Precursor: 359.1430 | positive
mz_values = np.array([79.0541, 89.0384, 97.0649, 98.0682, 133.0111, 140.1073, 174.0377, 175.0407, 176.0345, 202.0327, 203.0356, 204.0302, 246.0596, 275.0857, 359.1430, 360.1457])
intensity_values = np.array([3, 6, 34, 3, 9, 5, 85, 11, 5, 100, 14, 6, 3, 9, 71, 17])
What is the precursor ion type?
[M+H]+
Neutral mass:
358.1351
Which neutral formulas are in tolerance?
C19H22N2O3S (+1.7 ppm), C9H20F6N6S (-4.8 ppm), C19H22F4S (-5.9 ppm), C17H21F3N2OS (+8.5 ppm); 92 CHNOPSFCl formulas within 10 ppm
Identify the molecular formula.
C19H22N2O3S
Best-matching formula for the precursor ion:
C19H23N2O3S+
What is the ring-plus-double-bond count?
10
Which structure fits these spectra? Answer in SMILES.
Cc1nc(-c2cccc(C(=O)N3CCOC4(CCCOC4)C3)c2)cs1
MS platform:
Bruker timsTOF Pro 2
CE:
stepped 20/40/60 eV
Collision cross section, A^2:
179.3
